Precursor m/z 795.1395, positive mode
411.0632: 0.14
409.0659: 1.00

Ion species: [2M+Na]+. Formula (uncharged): C19H18N2O3S2. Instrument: Bruker timsTOF Pro 2. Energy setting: 40 eV. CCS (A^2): 270.9.
